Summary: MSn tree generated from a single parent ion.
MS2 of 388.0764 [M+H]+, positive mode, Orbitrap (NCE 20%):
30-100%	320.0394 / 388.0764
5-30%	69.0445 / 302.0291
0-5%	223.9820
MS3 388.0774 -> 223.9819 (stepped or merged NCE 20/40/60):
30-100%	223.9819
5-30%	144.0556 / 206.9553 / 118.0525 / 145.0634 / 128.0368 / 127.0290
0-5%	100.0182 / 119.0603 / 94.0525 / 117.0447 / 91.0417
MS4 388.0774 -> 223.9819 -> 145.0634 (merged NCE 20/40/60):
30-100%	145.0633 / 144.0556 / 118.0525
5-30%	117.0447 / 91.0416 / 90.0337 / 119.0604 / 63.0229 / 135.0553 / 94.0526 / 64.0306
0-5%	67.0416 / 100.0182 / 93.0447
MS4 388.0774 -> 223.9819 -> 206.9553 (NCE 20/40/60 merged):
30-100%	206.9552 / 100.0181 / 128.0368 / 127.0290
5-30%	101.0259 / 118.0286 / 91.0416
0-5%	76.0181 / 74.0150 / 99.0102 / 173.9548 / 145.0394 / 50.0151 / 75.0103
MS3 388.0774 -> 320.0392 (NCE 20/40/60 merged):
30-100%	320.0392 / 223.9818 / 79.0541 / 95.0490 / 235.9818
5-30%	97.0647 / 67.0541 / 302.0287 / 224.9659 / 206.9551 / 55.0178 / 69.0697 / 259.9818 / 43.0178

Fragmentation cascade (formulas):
C17H19BrN5O+ -(C9H12N2O)-> C8H7BrN3+ -(Br)-> C8H7N3+
C17H19BrN5O+ -(C9H12N2O)-> C8H7BrN3+ -(H3N)-> C8H4BrN2+
C17H19BrN5O+ -(C3H4N2)-> C14H15BrN3O+
formula	C17H18BrN5O
smiles	OC1CC(Cn2ccnc2)CC1Nc1nccc2c(Br)cncc12
name	rac-(1R,2R)-2-[(5-bromo-2,7-naphthyridin-1-yl)amino]-4-[(1H-imidazol-1-yl)methyl]cyclopentan-1-ol
